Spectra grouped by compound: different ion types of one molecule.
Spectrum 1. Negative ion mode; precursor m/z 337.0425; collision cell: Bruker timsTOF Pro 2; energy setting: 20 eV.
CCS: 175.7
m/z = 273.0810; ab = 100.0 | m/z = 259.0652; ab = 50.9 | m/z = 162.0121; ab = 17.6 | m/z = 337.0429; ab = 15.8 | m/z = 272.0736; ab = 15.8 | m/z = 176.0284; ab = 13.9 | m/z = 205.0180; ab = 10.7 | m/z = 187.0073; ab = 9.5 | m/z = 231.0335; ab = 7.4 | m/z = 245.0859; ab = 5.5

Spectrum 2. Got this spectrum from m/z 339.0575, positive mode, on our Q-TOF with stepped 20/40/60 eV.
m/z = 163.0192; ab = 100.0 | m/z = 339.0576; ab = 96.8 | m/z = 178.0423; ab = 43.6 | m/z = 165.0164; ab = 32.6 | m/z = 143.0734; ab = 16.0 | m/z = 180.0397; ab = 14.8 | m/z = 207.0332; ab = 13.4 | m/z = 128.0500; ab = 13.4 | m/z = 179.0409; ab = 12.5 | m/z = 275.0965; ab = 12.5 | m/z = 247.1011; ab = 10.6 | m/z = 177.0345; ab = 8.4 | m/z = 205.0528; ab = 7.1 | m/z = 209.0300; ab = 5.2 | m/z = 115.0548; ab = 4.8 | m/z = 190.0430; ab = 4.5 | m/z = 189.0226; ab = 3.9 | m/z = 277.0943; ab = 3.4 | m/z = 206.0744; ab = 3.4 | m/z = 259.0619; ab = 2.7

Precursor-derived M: 338.0498 from 337.0425 as [M-H]-, 338.0502 from 339.0575 as [M+H]+.
Chemical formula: C15H15ClN2O3S. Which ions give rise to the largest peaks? from the [M+H]+ precursor, 275.0965 C15H16ClN2O+, 247.1011 C14H16ClN2+, 207.0332 C10H8ClN2O+, 205.0528 C11H10ClN2+, 128.0500 C9H6N+. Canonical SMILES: CC1(C)C(NC(=O)c2ccnc3cc(Cl)ccc23)CS1(=O)=O.
